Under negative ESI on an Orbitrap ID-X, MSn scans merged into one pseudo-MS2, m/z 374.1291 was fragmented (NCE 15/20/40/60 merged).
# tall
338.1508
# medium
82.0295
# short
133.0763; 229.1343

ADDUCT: [M+Cl]-
NEUTRAL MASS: 339.1583
CANDIDATE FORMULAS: C12H21N9OS (+2.1 ppm), C11H26ClN7OS (-3.3 ppm), C19H21N3O3 (+4.1 ppm); 22 CHNOPSFCl formulas within 5 ppm
FORMULA: C19H21N3O3
PRECURSOR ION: C19H21ClN3O3-
FRAGMENTS: 338.1508 C19H20N3O3-; 82.0295 C4H4NO-
NEUTRAL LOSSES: ClH (hydrogen chloride) to 338.1508
RDBE: 11
SMILES: Cc1oncc1C(=O)Nc1ccc2c(c1)N(C(=O)C1CCCC1)CC2
